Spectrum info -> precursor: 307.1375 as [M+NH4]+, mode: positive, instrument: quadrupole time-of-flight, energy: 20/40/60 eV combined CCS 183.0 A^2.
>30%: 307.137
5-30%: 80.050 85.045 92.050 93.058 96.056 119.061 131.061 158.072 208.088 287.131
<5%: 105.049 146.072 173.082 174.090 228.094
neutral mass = 289.1038
precursor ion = C12H18F3N4O2+
fragments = 208.088 C10H11FN3O+; 158.072 C9H8N3+; 131.061 C8H7N2+; 119.061 C7H7N2+; 80.050 C5H6N+
formula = C12H14F3N3O2
rdbe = 6
groups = amide; aniline nitrogen; pyridine; morpholine; trifluoromethyl
smiles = O=C(NCC(F)(F)F)c1cccnc1N1CCOCC1
